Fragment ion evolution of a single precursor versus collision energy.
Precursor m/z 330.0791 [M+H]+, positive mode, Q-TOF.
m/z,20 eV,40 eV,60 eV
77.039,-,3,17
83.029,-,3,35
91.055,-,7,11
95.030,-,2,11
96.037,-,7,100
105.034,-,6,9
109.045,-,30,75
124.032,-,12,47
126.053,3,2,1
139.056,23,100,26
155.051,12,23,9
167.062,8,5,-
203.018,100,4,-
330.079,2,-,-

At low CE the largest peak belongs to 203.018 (C8H8FO3S+); by high CE, 96.037 (C6H5F+) is largest.
Fragments: 203.018 C8H8FO3S+; 124.032 C7H5FO+; 109.045 C7H6F+; 96.037 C6H5F+; 95.030 C6H4F+; 91.055 C7H7+; 77.039 C6H5+
Formula: C12H15F4NO3S
Smiles: O(C)c1ccc(S(=O)(=O)N(C)CCC(F)(F)F)c(C)c1F
